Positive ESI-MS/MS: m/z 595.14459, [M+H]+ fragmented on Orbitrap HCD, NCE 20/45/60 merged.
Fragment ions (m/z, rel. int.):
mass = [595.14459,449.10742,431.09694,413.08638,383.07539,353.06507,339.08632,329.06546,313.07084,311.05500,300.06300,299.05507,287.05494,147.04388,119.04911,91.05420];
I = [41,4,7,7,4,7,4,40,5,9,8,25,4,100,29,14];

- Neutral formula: C30H26O13
- Superclass/class: Phenylpropanoids and polyketides > Flavonoids
- SMILES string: c1cc(C=CC(=O)OC2C(c3c(O)cc(O)c4c(=O)cc(-c5ccc(O)c(O)c5)oc34)OC(CO)C(O)C2O)ccc1O
- Identify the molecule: Orientin-2''-O-p-trans-coumarate
- source_family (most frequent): Fabaceae
